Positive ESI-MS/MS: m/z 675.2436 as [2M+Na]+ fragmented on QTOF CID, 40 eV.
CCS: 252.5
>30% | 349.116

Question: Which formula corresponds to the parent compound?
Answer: C18H18N2O4
Question: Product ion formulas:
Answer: 349.116 C18H18N2NaO4+
